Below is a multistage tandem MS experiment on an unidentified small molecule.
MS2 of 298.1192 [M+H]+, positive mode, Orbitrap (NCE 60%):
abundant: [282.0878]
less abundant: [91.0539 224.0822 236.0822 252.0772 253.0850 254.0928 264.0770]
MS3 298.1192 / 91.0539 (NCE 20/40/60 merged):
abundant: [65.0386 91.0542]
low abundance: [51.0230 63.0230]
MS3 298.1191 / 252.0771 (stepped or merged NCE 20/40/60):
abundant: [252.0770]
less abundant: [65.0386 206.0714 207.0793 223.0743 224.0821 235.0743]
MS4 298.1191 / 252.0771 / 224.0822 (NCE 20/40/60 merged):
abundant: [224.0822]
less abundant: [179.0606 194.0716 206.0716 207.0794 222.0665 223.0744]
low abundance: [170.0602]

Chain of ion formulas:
C16H16N3O3+, minus C2H6O gives C14H10N3O2+, minus CO gives C13H10N3O+
- Formula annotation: C16H15N3O3
- Substance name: whi-p180
- Assigned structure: COc1cc2ncnc(Nc3cccc(O)c3)c2cc1OC
